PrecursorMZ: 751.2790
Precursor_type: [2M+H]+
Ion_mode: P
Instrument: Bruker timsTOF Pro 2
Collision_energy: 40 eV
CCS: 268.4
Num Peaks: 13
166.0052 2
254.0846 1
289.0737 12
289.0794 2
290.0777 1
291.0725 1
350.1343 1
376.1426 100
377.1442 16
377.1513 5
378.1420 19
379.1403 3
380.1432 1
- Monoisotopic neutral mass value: 375.1350
- Anyone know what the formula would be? C19H22ClN3O3
- For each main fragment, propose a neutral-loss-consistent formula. 376.1426 C19H23ClN3O3+, 289.0737 C15H14ClN2O2+
- Notes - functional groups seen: amide; aniline nitrogen; benzene ring; morpholine; aryl chloride
- Connectivity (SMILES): O=C(c1ccc(NCc2noc3c2CCCC3)cc1Cl)N1CCOCC1
